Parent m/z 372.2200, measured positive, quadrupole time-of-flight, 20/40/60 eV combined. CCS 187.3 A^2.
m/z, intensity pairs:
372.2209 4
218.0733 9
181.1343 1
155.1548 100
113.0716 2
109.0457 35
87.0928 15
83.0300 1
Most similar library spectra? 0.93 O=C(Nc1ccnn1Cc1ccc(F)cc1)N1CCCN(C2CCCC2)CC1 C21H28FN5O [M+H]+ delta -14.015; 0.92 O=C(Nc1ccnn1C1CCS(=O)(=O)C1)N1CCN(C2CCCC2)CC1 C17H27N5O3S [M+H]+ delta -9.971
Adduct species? [M+H]+
Formula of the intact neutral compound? C20H26FN5O
Interpreted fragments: 218.0733 C11H9FN3O+, 155.1548 C9H19N2+, 109.0457 C7H6F+, 87.0928 C4H11N2+
Please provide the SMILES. O=C(Nc1ccnn1Cc1ccccc1F)N1CCN(C2CCCC2)CC1
